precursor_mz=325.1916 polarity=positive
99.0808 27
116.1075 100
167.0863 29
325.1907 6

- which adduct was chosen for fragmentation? [M+H]+
- Candidate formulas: C20H24N2O2 (+1.7 ppm), C10H25FN8OS (-4.0 ppm), C14H26F2N2O4 (-5.4 ppm), C14H29ClN2O4 (+8.4 ppm); 27 CHNOPSFCl formulas within 10 ppm
- Give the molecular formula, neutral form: C20H24N2O2
- Product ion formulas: 167.0863 C13H11+, 116.1075 C6H14NO+, 99.0808 C6H11O+
- Structure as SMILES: C(C)(NC(=O)NC(c1ccccc1)c1ccccc1)C1CCCO1
- Instrument: Bruker timsTOF Pro 2
- Energy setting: 20 eV
- Collision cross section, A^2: 178.4
